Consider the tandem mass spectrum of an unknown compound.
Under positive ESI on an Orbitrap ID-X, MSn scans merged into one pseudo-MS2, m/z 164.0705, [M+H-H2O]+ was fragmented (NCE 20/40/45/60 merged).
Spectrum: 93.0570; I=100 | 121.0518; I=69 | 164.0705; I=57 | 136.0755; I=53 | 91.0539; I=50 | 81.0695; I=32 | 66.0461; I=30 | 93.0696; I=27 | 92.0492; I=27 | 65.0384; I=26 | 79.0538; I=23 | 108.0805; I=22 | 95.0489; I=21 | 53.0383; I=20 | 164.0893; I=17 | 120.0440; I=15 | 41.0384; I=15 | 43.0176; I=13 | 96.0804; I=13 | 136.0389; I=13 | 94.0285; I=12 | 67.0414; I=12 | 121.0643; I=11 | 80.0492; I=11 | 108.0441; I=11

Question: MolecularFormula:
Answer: C9H11NO3
Question: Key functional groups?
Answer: carboxylic acid, pyridine
Question: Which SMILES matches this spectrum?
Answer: CC(C)c1ccc(C(=O)O)c(=O)[nH]1
